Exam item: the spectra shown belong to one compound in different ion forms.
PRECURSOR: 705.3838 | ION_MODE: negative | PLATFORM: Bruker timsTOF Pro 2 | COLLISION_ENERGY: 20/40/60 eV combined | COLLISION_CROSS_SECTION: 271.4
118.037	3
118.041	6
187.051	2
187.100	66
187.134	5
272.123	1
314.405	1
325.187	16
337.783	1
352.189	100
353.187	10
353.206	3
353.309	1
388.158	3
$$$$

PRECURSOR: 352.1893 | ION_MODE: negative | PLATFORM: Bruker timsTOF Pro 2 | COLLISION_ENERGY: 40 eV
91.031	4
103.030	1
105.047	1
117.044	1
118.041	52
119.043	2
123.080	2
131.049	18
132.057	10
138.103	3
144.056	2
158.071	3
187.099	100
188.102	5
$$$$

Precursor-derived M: 353.1955 from 705.3838 as [2M-H]-, 353.1966 from 352.1893 as [M-H]-.
FORMULA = C18H23N7O
FRAGMENTS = from the [M-H]- precursor, 187.099 C10H11N4-, 138.103 C7H12N3-, 132.057 C7H6N3-, 118.041 C6H4N3-, 91.031 C5H3N2-
SMILES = n1c(CCC)cc(NC(=O)N2CCN(c3ccc(C#N)cn3)CC2)n1C
NAME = 4-(5-cyanopyridin-2-yl)-N-(1-methyl-3-propyl-1H-pyrazol-5-yl)piperazine-1-carboxamide
